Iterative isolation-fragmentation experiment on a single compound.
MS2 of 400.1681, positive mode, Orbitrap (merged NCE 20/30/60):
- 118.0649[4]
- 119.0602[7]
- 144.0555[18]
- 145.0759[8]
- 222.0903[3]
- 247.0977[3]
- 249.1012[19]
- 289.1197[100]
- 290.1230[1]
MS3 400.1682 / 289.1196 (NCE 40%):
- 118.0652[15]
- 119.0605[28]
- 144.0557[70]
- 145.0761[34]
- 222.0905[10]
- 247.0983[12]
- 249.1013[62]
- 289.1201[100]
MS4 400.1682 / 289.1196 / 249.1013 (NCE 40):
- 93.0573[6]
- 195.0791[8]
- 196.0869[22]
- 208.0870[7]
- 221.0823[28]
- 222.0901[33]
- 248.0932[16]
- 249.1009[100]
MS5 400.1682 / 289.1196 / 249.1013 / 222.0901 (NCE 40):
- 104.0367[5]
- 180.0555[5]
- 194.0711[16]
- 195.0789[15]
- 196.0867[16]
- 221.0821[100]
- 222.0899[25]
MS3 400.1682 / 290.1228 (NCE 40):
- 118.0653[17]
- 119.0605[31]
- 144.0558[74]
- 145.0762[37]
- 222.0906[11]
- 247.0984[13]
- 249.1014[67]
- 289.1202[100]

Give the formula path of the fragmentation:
C22H19FN7+, minus C6H6FN gives C16H13N6+, minus C2H2N gives C14H11N5+, minus CHN gives C13H10N4+
Q: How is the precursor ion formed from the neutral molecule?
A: [M+H]+
Q: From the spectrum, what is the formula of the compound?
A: C22H18FN7
Q: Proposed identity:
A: vactosertib
Q: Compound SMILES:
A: Cc1cccc(-c2[nH]c(CNc3ccccc3F)nc2-c2ccc3ncnn3c2)n1
